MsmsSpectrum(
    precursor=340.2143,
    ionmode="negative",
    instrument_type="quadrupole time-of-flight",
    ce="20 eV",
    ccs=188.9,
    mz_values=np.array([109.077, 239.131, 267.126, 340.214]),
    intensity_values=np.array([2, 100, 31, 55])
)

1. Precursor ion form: [M-H]-
2. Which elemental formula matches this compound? C19H27N5O
3. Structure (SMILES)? c1(C2CCN(C(C(=O)N(CC)CC)c3ccccc3)CC2)nnc[nH]1
